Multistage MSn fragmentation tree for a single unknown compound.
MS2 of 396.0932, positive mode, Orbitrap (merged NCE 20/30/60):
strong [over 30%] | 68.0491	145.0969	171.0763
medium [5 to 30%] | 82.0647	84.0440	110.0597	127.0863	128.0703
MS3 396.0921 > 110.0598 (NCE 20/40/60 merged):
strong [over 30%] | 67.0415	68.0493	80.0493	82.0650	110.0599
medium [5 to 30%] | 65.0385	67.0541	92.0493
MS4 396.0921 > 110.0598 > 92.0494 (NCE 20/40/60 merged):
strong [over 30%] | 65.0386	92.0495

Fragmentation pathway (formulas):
C17H23BrN3O3+ -(C11H15BrN2O2)-> C6H8NO+ -(H2O)-> C6H6N+
Ionization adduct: [M+H]+. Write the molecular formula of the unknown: C17H22BrN3O3. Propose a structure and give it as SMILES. NC(=O)CC1CN(C(=O)NCC2(c3cccc(Br)c3)CC2)CC1O.
